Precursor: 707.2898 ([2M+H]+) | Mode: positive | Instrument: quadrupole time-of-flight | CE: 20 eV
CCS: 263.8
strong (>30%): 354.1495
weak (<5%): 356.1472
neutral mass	353.1409
formula	C16H23N3O4S
